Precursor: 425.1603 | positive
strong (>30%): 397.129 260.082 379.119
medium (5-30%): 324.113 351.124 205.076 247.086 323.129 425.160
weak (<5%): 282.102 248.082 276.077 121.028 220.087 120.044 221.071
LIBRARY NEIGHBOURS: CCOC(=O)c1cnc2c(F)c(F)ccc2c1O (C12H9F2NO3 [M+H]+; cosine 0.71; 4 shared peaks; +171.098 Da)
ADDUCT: [M+H]+
NEUTRAL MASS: 424.1535
CANDIDATE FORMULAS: C25H20N4O3 (-1.2 ppm), C16H22FN8O3P (-1.5 ppm), C14H22F2N6O7 (+2.9 ppm), C12H19F3N10O4 (-3.0 ppm); 96 CHNOPSFCl formulas within 5 ppm
FORMULA: C25H20N4O3
PRECURSOR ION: C25H21N4O3+
FRAGMENTS: 397.129 C23H17N4O3+; 379.119 C23H15N4O2+; 351.124 C22H15N4O+; 323.129 C21H15N4+; 260.082 C16H10N3O+
SMILES: CCOC(=O)c1cccc(NC(=O)c2cnc(-c3ccccc3)nc2-c2ccncc2)c1
NAME: ETHYL 3-[2-PHENYL-4-(PYRIDIN-4-YL)PYRIMIDINE-5-AMIDO]BENZOATE
INSTRUMENT: Orbitrap ID-X
COLLISION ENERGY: NCE 45%
